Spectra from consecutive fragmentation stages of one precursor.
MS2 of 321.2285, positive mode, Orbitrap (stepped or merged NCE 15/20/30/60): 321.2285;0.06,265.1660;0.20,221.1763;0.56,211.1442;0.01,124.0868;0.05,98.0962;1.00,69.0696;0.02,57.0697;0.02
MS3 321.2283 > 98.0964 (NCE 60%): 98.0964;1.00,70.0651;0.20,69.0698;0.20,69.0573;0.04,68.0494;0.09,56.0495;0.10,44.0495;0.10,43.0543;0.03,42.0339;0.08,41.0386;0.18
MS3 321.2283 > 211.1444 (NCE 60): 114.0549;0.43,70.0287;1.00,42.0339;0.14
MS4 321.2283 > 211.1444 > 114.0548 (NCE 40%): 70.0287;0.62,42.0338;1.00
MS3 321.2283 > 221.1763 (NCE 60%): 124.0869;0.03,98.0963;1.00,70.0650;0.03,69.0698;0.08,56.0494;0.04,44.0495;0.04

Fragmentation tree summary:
C17H29N4O2+ -(C11H17N3O2)-> C6H12N+
C17H29N4O2+ -(C6H10N2)-> C11H19N2O2+ -(C6H11N)-> C5H8NO2+
C17H29N4O2+ -(C5H8O2)-> C12H21N4+
ADDUCT	[M+H]+
FORMULA	C17H28N4O2
SMILES	N(C)(CC1CCN(C(=O)OC(C)(C)C)CC1)c1ncc(C)cn1
